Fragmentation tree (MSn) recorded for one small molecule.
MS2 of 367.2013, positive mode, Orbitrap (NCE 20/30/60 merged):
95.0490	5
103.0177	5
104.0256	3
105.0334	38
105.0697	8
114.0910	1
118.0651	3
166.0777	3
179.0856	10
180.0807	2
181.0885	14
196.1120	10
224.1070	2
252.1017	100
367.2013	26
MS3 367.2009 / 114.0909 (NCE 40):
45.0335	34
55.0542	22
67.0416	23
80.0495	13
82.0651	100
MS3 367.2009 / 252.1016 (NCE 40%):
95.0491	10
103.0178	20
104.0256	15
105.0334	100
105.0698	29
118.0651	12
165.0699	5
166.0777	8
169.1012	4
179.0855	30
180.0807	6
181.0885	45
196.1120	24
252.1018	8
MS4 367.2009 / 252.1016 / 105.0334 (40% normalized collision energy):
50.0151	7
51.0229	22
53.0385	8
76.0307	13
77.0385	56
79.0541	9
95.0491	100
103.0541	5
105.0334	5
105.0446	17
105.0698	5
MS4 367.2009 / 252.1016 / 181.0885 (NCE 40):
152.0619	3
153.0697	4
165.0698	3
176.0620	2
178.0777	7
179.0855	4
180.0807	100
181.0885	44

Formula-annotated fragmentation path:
C22H27N2O3+, minus C16H15NO2 gives C6H12NO+
C22H27N2O3+, minus C6H13NO gives C16H14NO2+, minus C9H9NO gives C7H5O+
C22H27N2O3+, minus C6H13NO gives C16H14NO2+, minus C3H3O2 gives C13H11N+
{"adduct": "[M+H]+", "formula": "C22H26N2O3", "smiles": "COCC1CCN(C(=O)c2ccc(C(=O)NCc3cccc(C)c3)cc2)C1"}
